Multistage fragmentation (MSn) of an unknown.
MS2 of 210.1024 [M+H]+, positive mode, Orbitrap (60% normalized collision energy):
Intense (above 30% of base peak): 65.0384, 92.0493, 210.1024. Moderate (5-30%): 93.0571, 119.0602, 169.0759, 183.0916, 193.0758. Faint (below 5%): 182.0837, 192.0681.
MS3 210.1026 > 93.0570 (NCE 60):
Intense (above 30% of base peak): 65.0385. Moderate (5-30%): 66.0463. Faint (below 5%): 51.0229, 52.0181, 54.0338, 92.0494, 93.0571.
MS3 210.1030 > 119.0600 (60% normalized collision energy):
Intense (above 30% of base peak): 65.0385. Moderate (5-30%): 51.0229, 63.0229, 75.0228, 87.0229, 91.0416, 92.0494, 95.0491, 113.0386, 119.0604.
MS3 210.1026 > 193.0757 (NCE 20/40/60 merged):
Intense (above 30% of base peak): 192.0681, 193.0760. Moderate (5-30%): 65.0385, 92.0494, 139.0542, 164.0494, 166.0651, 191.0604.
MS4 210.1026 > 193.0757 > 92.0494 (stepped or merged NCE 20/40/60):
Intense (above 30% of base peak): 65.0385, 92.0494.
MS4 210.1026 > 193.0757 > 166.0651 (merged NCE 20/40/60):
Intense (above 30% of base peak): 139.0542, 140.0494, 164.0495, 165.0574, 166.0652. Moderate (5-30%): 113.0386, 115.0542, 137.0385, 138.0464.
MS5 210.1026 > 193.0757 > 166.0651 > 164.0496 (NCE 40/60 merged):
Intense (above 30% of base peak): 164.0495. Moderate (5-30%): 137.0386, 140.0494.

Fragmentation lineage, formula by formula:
C13H12N3+ -(C7H5N2)-> C6H7N+
C13H12N3+ -(C6H5N)-> C7H7N2+
C13H12N3+ -(H3N)-> C13H9N2+ -(C7H3N)-> C6H6N+
C13H12N3+ -(H3N)-> C13H9N2+ -(CHN)-> C12H8N+ -(H2)-> C12H6N+
Q: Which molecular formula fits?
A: C13H11N3
Q: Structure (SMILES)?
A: Nc1ccccc1-c1nc2ccccc2[nH]1
